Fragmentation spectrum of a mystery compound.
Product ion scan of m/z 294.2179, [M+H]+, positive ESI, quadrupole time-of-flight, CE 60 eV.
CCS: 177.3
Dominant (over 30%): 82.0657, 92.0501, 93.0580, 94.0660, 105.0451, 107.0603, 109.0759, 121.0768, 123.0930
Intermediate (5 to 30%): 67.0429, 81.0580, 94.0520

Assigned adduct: [M+H]+. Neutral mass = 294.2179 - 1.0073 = 293.2106 Da.
Only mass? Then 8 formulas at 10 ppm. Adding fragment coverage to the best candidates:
C16H27N3O2 +1.0 ppm, 100%
C9H27N9S -1.3 ppm, 15%
C9H24FN9O +6.3 ppm, 29%
The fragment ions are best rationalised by C16H27N3O2 (delta +1.0 ppm, RDBE 5).
Fragments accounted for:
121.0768 C7H9N2+, loss of C9H19NO2
109.0759 C6H9N2+, loss of C10H19NO2
107.0603 C6H7N2+, loss of C10H21NO2
94.0660 C6H8N+, loss of C10H20N2O2
93.0580 C6H7N+, loss of C10H21N2O2
92.0501 C6H6N+, loss of C10H22N2O2
82.0657 C5H8N+, loss of C11H20N2O2
The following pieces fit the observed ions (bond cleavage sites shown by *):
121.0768 *Cc1ccc(N(*)C)nc1
109.0759 *c1ccc(N(*)C)nc1
107.0603 *c1ccc(N(*)C)nc1
94.0660 *Cc1ccc(*)nc1
Here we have [(2S,4R)-4-methoxy-1-({6-[methyl(propan-2-yl)amino]pyridin-3-yl}methyl)pyrrolidin-2-yl]methanol, C16H27N3O2, whose SMILES is COC1CC(CO)N(Cc2ccc(N(C)C(C)C)nc2)C1.
